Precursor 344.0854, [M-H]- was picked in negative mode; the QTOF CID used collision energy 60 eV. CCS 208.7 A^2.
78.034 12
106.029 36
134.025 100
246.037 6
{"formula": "C17H13F2N3O3", "smiles": "Cc1noc(COc2ccc(NC(=O)c3ccc(F)c(F)c3)cc2)n1"}
